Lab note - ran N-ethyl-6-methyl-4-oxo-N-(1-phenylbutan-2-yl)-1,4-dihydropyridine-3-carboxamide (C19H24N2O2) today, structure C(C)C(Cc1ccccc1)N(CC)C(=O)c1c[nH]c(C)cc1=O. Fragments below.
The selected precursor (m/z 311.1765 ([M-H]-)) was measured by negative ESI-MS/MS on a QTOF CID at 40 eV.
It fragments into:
strong (>30%): 108.046 [C6H6NO-] 179.082 [C9H11N2O2-]
medium (5-30%): 107.038 [C6H5NO-]
weak (<5%): 151.051 [C7H7N2O2-]
